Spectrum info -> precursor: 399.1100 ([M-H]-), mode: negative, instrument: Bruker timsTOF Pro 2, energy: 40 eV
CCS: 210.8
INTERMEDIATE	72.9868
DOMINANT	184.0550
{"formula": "C17H19F3N4O2S", "precursor_ion": "C17H18F3N4O2S-", "fragments": "184.0550 C7H10N3OS-", "groups": "urea; benzene ring; trifluoromethyl", "smiles": "FC(F)(F)c1cccc(C(C)NC(=O)Nc2nnc(C3CCOCC3)s2)c1", "name": "3-[5-(oxan-4-yl)-1,3,4-thiadiazol-2-yl]-1-{1-[3-(trifluoromethyl)phenyl]ethyl}urea"}
